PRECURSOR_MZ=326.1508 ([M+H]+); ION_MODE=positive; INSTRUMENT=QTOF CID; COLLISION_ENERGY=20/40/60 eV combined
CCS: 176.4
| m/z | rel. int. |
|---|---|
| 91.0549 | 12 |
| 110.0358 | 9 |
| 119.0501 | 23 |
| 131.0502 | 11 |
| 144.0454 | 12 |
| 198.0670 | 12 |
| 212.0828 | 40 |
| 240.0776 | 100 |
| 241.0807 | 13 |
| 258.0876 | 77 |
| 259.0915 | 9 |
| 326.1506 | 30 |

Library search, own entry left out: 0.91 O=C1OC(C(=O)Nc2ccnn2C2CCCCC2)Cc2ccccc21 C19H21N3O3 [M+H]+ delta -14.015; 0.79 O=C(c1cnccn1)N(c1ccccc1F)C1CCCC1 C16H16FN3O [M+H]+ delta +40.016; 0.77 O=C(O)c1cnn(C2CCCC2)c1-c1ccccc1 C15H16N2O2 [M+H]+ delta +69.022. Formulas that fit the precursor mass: C18H19N3O3 (+2.7 ppm), C10H23N5O5S (+4.7 ppm), C10H24ClN7OS (-5.0 ppm), C14H25ClFNO4 (-6.4 ppm), C13H28ClN3S2 (+6.8 ppm); 38 CHNOPSFCl formulas within 10 ppm. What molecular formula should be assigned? C18H19N3O3. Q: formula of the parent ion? C18H20N3O3+. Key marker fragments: 91.0549 = benzyl/tropylium. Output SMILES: O=C1OC(C(=O)Nc2ccnn2C2CCCC2)Cc2ccccc21.
